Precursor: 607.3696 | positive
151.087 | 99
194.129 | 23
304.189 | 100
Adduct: [2M+H]+
Neutral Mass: 303.1808
Formula: C14H21N7O
Fragments: 304.189 C14H22N7O+; 194.129 C10H16N3O+; 151.087 C8H11N2O+
Rdbe: 8
Groups: amide; pyrazole
Smiles: CC(C)c1cc(C(=O)NC(C)c2nnnn2C2CC2)nn1C
Instrument: Bruker timsTOF Pro 2
Collision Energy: stepped 20/40/60 eV
Ccs: 231.6
